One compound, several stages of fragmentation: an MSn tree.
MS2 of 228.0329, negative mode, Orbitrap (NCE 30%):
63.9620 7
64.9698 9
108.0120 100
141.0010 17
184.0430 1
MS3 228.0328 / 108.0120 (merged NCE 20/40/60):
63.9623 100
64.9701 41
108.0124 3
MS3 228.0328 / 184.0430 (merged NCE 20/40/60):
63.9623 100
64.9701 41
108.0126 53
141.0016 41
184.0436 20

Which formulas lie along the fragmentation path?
C9H10NO4S-, minus C7H4O2 gives C2H6NO2S-
C9H10NO4S-, minus CO2 gives C8H10NO2S-
Which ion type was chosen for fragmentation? [M-H]-. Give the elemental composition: C9H11NO4S. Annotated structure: CN(C)S(=O)(=O)c1cccc(C(=O)O)c1.
